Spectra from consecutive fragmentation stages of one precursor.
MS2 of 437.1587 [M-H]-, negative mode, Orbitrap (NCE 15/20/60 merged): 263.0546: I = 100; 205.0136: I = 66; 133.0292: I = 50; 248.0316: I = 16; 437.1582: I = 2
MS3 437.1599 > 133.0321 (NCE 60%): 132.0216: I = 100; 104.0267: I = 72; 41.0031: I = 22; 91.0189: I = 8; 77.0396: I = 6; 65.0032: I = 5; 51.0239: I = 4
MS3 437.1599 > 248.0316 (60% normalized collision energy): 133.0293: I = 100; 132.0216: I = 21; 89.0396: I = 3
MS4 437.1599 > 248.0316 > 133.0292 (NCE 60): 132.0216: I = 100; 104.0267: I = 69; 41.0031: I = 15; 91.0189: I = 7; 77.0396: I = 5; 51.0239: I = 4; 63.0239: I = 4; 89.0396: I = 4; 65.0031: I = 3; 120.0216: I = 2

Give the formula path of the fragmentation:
C25H25O7- -(C13H17O)-> C12H8O6- -(C4H3O4)-> C8H5O2-
formula: C25H26O7
class: Fatty acid esters
smiles: O(C)C(=O)C1(Cc2ccc(O)c(CC=C(C)C)c2)OC(=O)C(OC)=C1c1ccc(O)cc1
name: 2-O-methylbutyrolactone I
